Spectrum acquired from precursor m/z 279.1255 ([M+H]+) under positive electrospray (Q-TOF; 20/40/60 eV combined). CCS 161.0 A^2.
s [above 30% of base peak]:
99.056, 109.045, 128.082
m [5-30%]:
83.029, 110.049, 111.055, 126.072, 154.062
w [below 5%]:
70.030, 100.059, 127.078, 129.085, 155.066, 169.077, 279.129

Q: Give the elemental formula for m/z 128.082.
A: C5H10N3O+
Q: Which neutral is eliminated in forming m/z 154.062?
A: C7H8FN
Q: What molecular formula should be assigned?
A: C13H15FN4O2
Q: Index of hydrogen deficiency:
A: 8
Q: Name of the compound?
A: 1-[(2-fluorophenyl)methyl]-3-[2-(3-methyl-1,2,4-oxadiazol-5-yl)ethyl]urea
Q: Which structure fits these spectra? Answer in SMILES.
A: Fc1ccccc1CNC(=O)NCCc1nc(C)no1
